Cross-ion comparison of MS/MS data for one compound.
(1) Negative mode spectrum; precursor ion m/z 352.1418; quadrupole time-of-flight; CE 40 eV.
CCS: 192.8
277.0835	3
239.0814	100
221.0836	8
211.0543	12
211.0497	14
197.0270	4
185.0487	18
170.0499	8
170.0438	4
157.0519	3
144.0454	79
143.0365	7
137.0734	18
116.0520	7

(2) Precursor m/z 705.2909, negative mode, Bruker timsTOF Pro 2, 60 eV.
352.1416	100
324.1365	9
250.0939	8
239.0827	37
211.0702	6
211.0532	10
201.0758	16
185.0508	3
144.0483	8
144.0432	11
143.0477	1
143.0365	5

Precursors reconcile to 353.1491 from 352.1418 as [M-H]-, 353.1491 from 705.2909 as [2M-H]-.
1. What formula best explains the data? C18H19N5O3
2. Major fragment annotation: from the [M-H]- precursor, 239.0814 C14H11N2O2-, 211.0497 C12H7N2O2-, 144.0454 C9H6NO-, 137.0734 C7H9N2O-, 116.0520 C8H6N-
3. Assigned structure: COC1CN(C(=O)c2cc(O)nc3ccccc23)CC1c1cn(C)nn1
